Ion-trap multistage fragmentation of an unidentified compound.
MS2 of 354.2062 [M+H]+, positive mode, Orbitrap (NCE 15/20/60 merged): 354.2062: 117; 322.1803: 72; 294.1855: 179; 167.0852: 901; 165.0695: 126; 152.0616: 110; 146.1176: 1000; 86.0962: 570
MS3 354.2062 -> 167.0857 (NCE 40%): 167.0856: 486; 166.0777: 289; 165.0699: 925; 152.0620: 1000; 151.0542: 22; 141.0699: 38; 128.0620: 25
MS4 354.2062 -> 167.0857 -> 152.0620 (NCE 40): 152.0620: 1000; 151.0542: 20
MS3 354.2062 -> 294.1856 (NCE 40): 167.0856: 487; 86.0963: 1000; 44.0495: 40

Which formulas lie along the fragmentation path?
C22H28NO3+ -(C9H17NO3)-> C13H11+ -(CH3)-> C12H8+
C22H28NO3+ -(C2H4O2)-> C20H24NO+
{"formula": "C22H27NO3", "smiles": "COC(=O)C(CC(C)C)NC(=O)CC(c1ccccc1)c1ccccc1"}
